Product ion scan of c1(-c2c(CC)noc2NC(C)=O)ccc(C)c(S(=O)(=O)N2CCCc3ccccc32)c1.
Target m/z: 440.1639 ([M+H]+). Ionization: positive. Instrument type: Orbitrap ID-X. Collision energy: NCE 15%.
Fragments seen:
132.0806:200 133.0883:999 148.0754:41 317.1651:40 376.2020:56 381.1266:124 398.1533:262 440.1639:304
